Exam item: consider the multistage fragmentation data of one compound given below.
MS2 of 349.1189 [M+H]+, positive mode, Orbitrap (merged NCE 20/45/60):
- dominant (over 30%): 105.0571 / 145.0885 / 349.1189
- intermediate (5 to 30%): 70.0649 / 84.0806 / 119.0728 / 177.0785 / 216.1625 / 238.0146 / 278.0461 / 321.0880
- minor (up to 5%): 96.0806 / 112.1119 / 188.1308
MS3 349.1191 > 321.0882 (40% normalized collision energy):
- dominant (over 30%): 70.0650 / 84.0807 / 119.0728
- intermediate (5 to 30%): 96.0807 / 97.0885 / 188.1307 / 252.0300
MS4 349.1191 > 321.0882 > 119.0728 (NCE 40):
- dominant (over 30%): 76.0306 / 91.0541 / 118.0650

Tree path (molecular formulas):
C15H20F3N2O2S+ -(C2H4)-> C13H16F3N2O2S+ -(C5H7F3NO2S)-> C8H9N+
Q: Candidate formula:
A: C15H19F3N2O2S
Q: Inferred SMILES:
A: O=S(=O)(c1ccc(N2CCC(N3CCCC3)C2)cc1)C(F)(F)F
